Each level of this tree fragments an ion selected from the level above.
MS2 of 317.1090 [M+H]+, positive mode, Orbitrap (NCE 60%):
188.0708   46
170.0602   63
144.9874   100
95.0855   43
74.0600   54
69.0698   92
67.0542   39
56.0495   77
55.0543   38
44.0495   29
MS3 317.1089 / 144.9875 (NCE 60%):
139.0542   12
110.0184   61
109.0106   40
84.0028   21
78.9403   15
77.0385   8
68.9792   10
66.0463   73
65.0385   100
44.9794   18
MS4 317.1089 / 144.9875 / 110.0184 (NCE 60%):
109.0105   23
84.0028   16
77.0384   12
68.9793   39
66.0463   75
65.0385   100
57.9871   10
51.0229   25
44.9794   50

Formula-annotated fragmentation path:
C14H22ClN2O2S+, minus C8H16N2O2 gives C6H6ClS+, minus Cl gives C6H6S+
Formula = C14H21ClN2O2S
Smiles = C1(C)(C)CC(NC(=O)NCCc2ccc(Cl)s2)CCO1
